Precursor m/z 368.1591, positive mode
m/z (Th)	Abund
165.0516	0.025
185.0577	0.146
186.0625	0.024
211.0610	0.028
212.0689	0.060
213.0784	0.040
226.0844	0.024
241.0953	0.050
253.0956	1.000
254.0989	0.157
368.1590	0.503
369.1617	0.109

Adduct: [M+H]+
Candidate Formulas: C18H20F3N3O2 (+2.9 ppm), C16H31ClNO2PS (+4.5 ppm), C21H17N7 (-7.4 ppm); 75 CHNOPSFCl formulas within 10 ppm
Formula: C18H20F3N3O2
Name: N-{[4-(3,5-dimethyl-1H-pyrazol-1-yl)-2-(trifluoromethyl)phenyl]methyl}oxolane-2-carboxamide
Smiles: Cc1cc(C)n(-c2ccc(CNC(=O)C3CCCO3)c(C(F)(F)F)c2)n1
Instrument: Bruker timsTOF Pro 2
Collision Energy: stepped 20/40/60 eV
Ccs: 191.5
